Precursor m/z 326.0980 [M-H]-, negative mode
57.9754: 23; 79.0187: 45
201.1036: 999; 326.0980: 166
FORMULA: C17H17N3O2S
SMILES: CC(C)(C)c1ccc(C(=O)Nc2nnc(-c3ccco3)s2)cc1
INSTRUMENT: Orbitrap ID-X
COLLISION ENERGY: 45% (normalized)
